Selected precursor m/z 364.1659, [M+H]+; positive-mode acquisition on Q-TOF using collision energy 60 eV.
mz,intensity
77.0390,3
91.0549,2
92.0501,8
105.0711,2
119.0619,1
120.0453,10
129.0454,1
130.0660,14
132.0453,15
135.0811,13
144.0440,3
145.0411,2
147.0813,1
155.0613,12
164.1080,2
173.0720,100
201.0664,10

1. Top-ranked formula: C21H21N3O3
2. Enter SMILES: COc1ccc2c(c1)CN(C(=O)CCc1nc3ccccc3c(=O)[nH]1)CC2
